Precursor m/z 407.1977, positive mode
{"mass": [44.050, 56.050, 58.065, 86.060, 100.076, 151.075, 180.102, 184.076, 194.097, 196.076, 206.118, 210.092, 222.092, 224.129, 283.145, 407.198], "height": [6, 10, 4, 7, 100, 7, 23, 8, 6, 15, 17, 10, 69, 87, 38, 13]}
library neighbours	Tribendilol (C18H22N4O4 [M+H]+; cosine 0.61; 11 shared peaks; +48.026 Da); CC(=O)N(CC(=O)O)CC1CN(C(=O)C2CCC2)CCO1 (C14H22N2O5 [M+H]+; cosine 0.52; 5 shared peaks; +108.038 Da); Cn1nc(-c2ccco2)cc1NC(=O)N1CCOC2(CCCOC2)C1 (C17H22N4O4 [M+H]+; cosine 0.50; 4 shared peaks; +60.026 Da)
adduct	[M+H]+
neutral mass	406.1893
candidate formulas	C19H29F3N2O2S (+0.6 ppm), C27H25F3 (-1.0 ppm), C24H32ClFS (+1.7 ppm), C24H26N2O4 (+2.9 ppm), C16H30N4O6S (+4.5 ppm); 57 CHNOPSFCl formulas within 5 ppm
formula	C24H26N2O4
fragments	283.145 C17H19N2O2+, 224.129 C12H18NO3+, 222.092 C15H12NO+, 206.118 C12H16NO2+, 196.076 C13H10NO+, 180.102 C10H14NO2+, 100.076 C5H10NO+, 56.050 C3H6N+
smiles	COc1ccccc1OCCNCC(O)COc1cccc2[nH]c3ccccc3c12
name	carvedilol
instrument	Orbitrap ID-X
collision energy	30% (normalized)
